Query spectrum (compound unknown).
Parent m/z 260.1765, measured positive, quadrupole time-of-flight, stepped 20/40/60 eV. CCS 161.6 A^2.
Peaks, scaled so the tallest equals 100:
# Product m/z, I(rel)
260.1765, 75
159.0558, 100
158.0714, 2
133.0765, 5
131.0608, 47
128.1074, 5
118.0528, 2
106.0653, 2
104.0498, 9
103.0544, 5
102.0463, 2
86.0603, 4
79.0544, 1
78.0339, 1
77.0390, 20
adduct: [M+H]+
formula: C15H21N3O
smiles: c1cc2[nH]ncc2c(C)c1C(=O)N(CCC)CCC
